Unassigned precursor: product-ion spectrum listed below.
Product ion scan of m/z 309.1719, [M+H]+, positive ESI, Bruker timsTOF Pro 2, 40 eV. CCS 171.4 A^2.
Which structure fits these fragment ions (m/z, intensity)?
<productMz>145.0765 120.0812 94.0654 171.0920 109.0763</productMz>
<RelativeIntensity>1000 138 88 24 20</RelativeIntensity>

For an [M+H]+ ion, the uncharged species has mass 309.1719 - 1.0073 = 308.1646 Da.
Q: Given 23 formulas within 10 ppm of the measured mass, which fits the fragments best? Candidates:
C15H21FN4O2 -0.7 ppm, 100%
C18H20N4O +3.0 ppm, 100%
C11H17FN10 +8.0 ppm, 100%
Spectrum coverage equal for C18H20N4O and C11H17FN10. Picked C18H20N4O, +3.0 ppm, RDBE 11.
Sub-formulas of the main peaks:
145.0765 C9H9N2+, loss of C9H12N2O
94.0654 C6H8N+, loss of C12H13N3O
Bond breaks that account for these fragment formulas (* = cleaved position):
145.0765 *n1ccnc1-c1ccccc1
94.0654 *CCn1cccc1
Our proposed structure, CC(C(=O)NCCn1cccc1)n1ccnc1-c1ccccc1, matches the formula C18H20N4O.
